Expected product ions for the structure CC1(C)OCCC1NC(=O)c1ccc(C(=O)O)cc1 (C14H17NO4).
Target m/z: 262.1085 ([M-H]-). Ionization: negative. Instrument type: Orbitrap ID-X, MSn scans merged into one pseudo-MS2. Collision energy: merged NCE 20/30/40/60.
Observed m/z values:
m/z 41.0031,6[C2HO-] 41.9984,17[CNO-] 119.0504,44 120.0456,14[C7H6NO-] 147.0817,3 188.1082,38[C12H14NO-] 218.1184,100[C13H16NO2-] 262.1083,42[C14H16NO4-].
